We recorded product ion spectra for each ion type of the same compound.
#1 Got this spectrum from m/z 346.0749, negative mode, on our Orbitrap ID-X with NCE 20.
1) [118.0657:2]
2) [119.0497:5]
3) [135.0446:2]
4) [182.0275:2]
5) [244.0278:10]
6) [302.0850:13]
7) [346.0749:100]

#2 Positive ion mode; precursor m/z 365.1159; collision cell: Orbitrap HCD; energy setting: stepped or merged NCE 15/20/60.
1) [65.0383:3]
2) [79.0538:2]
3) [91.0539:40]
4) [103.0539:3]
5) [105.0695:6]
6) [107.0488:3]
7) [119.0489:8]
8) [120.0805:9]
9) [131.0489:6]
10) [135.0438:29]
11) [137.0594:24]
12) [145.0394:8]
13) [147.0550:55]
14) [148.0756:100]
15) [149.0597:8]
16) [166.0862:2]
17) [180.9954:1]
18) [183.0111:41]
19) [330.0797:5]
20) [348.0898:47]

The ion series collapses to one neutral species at 347.0822 from 346.0749 as [M-H]-; 347.0821 from 365.1159 as [M+NH4]+.
1. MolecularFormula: C17H17NO5S
2. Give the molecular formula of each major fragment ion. from the [M+NH4]+ precursor, 348.0898 C17H18NO5S+, 183.0111 C8H7O3S+, 148.0756 C9H10NO+, 135.0438 C8H7O2+, 91.0539 C7H7+
3. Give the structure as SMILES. c12ccc(S(=O)(=O)NCCc3cccc(C(=O)O)c3)cc1CCO2
